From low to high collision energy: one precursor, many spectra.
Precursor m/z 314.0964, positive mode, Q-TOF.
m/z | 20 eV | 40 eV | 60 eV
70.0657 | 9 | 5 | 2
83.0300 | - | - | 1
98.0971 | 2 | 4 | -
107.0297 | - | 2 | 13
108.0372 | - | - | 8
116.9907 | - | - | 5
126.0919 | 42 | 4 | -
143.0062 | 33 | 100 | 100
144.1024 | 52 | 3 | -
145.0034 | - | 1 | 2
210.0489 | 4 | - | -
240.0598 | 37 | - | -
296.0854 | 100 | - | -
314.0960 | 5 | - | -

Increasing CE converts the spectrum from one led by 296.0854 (C15H16ClFNO2+) to one led by 143.0062 (C7H5ClF+).
1. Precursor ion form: [M+H]+
2. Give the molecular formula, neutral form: C15H17ClFNO3
3. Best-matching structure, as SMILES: CC(CN(C(=O)Cc1c(F)cccc1Cl)C1CC1)C(=O)O
